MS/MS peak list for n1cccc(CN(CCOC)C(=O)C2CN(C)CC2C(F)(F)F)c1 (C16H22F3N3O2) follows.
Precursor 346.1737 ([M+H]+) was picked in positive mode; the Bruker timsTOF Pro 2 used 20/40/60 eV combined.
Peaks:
mz,intensity,formula
82.066,3,C5H8N+
89.020,4,C4H3F2+
92.050,24,
94.066,5,C6H8N+
109.026,7,C4H4F3+
112.056,8,
130.047,4,C6H6F2N+
137.021,9,C5H4F3O+
150.053,5,C6H7F3N+
152.069,64,C6H9F3N+
167.118,5,C9H15N2O+
180.063,29,C7H9F3NO+
253.117,4,C10H16F3N2O2+
271.106,4,C13H14F3N2O+
314.148,2,C15H19F3N3O+
346.175,100,C16H23F3N3O2+
